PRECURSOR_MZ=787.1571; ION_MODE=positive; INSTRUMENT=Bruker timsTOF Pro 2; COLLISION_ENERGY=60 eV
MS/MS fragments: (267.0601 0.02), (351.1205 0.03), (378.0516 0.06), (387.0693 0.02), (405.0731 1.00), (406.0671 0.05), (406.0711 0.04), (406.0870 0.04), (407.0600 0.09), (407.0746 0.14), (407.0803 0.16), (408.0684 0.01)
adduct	[2M+Na]+
neutral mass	382.0833
formula	C19H15ClN4O3
